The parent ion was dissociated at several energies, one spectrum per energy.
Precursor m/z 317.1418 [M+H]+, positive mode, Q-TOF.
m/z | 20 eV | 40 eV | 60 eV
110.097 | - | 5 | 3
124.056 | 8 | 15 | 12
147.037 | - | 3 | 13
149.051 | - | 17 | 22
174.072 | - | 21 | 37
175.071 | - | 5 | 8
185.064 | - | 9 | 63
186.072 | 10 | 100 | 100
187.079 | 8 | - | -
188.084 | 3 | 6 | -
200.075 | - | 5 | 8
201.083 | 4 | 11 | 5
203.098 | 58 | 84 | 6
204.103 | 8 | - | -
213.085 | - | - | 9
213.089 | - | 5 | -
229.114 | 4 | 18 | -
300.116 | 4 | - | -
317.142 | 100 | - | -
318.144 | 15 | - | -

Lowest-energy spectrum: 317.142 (C16H18FN4O2+) on top. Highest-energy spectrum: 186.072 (C12H9FN+) on top.
{"formula": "C16H17FN4O2", "smiles": "CC1(C2CCN(c3cccc(F)c3C#N)CC2)NC(=O)NC1=O"}
